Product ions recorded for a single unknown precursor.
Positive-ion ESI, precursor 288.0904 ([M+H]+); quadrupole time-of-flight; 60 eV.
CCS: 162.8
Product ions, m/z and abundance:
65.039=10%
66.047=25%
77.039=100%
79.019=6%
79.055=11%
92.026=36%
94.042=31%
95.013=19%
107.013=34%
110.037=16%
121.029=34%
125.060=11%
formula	C12H17NO5S
name	[1-(3,4-dimethoxybenzenesulfonyl)azetidin-3-yl]methanol
smiles	COc1ccc(S(=O)(=O)N2CC(CO)C2)cc1OC
